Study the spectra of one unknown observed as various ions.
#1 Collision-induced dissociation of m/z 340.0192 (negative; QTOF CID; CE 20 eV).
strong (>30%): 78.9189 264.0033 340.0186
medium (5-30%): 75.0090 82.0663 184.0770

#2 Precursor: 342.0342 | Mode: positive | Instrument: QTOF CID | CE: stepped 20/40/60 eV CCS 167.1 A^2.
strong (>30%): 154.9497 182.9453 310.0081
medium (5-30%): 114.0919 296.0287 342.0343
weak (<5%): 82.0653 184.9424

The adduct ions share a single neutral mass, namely 341.0265 from 340.0192 as [M-H]-, 341.0269 from 342.0342 as [M+H]+.
Which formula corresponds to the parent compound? C14H16BrNO4. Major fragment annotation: from the [M-H]- precursor, 264.0033 C12H11BrNO-, 184.0770 C12H10NO-, 82.0663 C5H8N-, 78.9189 Br-. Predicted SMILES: COCC1(C(=O)O)CCCN1C(=O)c1cccc(Br)c1.
